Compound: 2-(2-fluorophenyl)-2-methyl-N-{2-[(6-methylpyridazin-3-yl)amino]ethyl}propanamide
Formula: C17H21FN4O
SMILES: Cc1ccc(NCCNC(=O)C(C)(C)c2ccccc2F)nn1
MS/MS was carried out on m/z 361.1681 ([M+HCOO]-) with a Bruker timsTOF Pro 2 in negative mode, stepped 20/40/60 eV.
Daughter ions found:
(145.0525 2) C7H5N4-
(160.0769 100) C10H10NO-
(295.1567 97) C17H19N4O-
Ion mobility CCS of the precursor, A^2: 184.9
